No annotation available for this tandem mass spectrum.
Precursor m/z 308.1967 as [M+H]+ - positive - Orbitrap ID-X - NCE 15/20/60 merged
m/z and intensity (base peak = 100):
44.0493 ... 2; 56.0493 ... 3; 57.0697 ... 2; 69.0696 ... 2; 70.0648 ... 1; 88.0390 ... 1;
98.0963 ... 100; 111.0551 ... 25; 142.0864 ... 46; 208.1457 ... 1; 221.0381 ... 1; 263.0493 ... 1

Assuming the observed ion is [M+H]+, M is 308.1967 - 1.0073 = 307.1894 Da.
Only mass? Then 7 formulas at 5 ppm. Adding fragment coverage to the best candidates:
C16H25N3O3 -0.5 ppm, 99%
C9H25N9OS -2.8 ppm, 98%
C10H26N7O2P +2.8 ppm, 99%
C9H22FN9O2 +4.5 ppm, 99%
Tied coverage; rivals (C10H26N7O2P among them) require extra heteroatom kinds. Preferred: C16H25N3O3, -0.5 ppm, RDBE 6.
Fragment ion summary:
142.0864 C7H12NO2+, loss of C9H14N2O
111.0551 C5H7N2O+, loss of C11H19NO2
98.0963 C6H12N+, loss of C10H14N2O3
Candidate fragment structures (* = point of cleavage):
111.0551 *Oc1ccc(C)nn1
98.0963 *CC1CCN(*)CC1
Annotation: Cc1ccc(OCC2CCN(C(=O)OC(C)(C)C)CC2)nn1, C16H25N3O3
